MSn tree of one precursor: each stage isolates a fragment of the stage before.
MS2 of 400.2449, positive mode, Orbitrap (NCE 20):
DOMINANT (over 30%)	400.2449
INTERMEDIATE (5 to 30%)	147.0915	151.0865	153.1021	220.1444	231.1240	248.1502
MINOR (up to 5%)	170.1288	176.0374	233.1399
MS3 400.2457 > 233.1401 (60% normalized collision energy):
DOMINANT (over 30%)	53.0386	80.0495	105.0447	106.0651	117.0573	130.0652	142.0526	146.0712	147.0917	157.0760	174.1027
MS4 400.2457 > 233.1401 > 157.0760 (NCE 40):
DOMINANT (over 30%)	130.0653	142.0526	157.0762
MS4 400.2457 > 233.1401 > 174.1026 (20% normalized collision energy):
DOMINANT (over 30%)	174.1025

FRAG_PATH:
C20H30N7O2+ -(C8H13N3O)-> C12H17N4O+ -(C2H8N2O)-> C10H9N2+
C20H30N7O2+ -(C8H13N3O)-> C12H17N4O+ -(C2H5NO)-> C10H12N3+
Question: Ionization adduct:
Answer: [M+H]+
Question: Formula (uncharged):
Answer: C20H29N7O2
Question: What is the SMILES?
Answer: CNC(=O)c1nc(C)c(C)c(N2CCC(NCc3nn(C)c4c3COCC4)C2)n1
